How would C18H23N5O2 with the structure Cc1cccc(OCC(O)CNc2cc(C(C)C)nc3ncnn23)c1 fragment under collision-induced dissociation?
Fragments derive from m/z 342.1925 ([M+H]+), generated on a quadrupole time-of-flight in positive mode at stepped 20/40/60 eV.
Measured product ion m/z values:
+++, over 30%: 342.1945 [C18H24N5O2+] | ++, 5 to 30%: 176.0939 [C8H10N5+], 178.1099 [C8H12N5+], 190.1100 [C9H12N5+], 191.1171, 216.1248 [C11H14N5+], 218.1409 [C11H16N5+] | +, up to 5%: 91.0546 [C7H7+], 95.0364, 119.0862 [C9H11+], 137.0831, 147.0808 [C10H11O+], 149.0823 [C7H9N4+], 151.0992, 163.0897, 234.1357 [C11H16N5O+]
